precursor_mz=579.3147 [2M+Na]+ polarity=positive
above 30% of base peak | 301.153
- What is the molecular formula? C15H22N2O3
- Instrument: Bruker timsTOF Pro 2
- CE: 20/40/60 eV combined
- CCS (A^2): 246.8
